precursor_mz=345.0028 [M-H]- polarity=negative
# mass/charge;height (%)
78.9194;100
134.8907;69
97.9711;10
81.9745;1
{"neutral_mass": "346.0099", "formula": "C11H15BrN4O2S", "fragments": "78.9194 Br-", "diagnostic_ions": "78.9194 = bromide", "groups": "methoxy, aryl bromide", "smiles": "CCCCc1nnc(NCc2snc(OC)c2Br)o1", "instrument": "Bruker timsTOF Pro 2", "collision_energy": "60 eV", "ccs": "177.5"}
